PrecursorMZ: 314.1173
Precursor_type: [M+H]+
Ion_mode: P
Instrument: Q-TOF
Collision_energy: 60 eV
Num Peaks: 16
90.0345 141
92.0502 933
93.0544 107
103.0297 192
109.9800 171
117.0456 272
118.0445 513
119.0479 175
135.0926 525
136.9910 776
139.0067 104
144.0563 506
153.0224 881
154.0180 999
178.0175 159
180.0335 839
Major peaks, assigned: 180.0335 C8H7ClN3+, 154.0180 C6H5ClN3+, 153.0224 C7H6ClN2+, 144.0563 C8H6N3+, 136.9910 C6H2ClN2+, 117.0456 C7H5N2+, 103.0297 C6H3N2+, 92.0502 C6H6N+. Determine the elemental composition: C16H16ClN5. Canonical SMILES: Cc1ccnc(N2CCN(c3ncc(C#N)cc3Cl)CC2)c1.
